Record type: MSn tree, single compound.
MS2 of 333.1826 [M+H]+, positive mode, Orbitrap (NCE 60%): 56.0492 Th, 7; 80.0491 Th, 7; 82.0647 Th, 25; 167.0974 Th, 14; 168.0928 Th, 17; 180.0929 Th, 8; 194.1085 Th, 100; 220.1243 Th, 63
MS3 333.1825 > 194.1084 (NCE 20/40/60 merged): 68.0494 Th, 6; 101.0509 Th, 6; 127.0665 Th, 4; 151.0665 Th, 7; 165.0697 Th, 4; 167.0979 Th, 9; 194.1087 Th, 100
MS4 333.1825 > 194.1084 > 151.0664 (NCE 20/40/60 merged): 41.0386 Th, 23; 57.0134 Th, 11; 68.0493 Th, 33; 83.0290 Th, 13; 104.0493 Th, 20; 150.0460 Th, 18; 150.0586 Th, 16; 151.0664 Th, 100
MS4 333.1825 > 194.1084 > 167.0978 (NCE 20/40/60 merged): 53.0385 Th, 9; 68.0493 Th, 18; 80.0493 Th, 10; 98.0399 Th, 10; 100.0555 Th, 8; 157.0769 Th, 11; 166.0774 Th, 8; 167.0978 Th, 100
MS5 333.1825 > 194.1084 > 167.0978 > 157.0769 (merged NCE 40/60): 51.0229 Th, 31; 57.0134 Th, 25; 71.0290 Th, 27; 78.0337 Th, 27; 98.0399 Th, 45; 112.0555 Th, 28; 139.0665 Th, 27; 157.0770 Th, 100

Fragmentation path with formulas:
C16H22FN6O+ -(C6H9N3O)-> C10H13FN3+ -(C2H5N)-> C8H8FN2+
C16H22FN6O+ -(C6H9N3O)-> C10H13FN3+ -(CHN)-> C9H12FN2+
{"formula": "C16H21FN6O", "name": "2-cyclopropyl-5-fluoro-4-methyl-6-{4-[(5-methyl-1,3,4-oxadiazol-2-yl)methyl]piperazin-1-yl}pyrimidine", "smiles": "Cc1nnc(CN2CCN(c3nc(C4CC4)nc(C)c3F)CC2)o1"}
